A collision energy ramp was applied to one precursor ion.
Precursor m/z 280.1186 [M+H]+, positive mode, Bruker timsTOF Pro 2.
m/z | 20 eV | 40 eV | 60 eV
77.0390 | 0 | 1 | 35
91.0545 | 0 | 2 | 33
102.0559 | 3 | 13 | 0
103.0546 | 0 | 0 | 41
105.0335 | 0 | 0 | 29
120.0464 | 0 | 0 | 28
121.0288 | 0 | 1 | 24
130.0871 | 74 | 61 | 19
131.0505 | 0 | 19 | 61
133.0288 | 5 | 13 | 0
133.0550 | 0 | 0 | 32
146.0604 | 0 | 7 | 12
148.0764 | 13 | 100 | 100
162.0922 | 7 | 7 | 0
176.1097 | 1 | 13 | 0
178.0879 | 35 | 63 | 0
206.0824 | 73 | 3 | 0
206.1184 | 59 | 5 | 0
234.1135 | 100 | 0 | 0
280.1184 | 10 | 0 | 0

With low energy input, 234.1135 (C13H16NO3+) is the prominent product ion; with high energy input, 148.0764 (C9H10NO+) is.
- Formula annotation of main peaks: 234.1135 C13H16NO3+, 206.1184 C12H16NO2+, 206.0824 C11H12NO3+, 178.0879 C10H12NO2+, 176.1097 C11H14NO+, 148.0764 C9H10NO+, 146.0604 C9H8NO+, 133.0550 C8H7NO+
- Formula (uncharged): C14H17NO5
- Which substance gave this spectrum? 4-(2-ethoxyacetyl)-2,3,4,5-tetrahydro-1,4-benzoxazepine-5-carboxylic acid
- What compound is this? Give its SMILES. c1ccc2c(c1)C(C(=O)O)N(C(=O)COCC)CCO2
